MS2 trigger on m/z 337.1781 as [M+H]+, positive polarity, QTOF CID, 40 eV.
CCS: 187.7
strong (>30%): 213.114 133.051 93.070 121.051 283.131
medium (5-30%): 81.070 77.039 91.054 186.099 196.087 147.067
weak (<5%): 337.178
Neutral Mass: 336.1699
Precursor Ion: C18H21N6O+
Fragments: 283.131 C14H15N6O+, 213.114 C12H13N4+, 133.051 C6H5N4+, 121.051 C5H5N4+, 93.070 C7H9+
Formula: C18H20N6O
Rdbe: 12
Groups: aniline nitrogen; nitrile; pyrrolidine; pyrimidine
Smiles: N#Cc1cncnc1N1CC2CCCC2(c2nc(CC3CC3)no2)C1
